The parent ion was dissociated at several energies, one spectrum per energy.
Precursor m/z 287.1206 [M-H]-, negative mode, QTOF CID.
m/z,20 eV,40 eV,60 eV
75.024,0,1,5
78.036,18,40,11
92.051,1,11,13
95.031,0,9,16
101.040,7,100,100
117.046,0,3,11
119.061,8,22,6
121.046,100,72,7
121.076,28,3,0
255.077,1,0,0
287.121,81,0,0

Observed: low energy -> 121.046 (C8H6F-) base peak; high energy -> 101.040 (C8H5-) base peak.
Main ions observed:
121.076 C7H9N2-, 121.046 C8H6F-, 119.061 C7H7N2-, 117.046 C7H5N2-, 101.040 C8H5-, 95.031 C6H4F-, 92.051 C6H6N-
Provide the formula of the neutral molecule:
C16H17FN2O2
In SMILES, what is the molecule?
CN(CCc1ccc(F)cc1)Cc1ncccc1C(=O)O
Name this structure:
2-({[2-(4-fluorophenyl)ethyl](methyl)amino}methyl)pyridine-3-carboxylic acid
